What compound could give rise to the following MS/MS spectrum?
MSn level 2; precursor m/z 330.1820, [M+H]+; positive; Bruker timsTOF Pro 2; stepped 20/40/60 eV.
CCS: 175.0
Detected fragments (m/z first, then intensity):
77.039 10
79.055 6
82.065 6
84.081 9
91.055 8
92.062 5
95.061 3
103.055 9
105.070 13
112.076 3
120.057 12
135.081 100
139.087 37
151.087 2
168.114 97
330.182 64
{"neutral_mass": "329.1739", "formula": "C18H23N3O3", "groups": "amide, methoxy, benzene ring, piperidine", "smiles": "c1cc(CC(=O)N2CCCC(c3nc(C)no3)C2)cc(OC)c1C"}
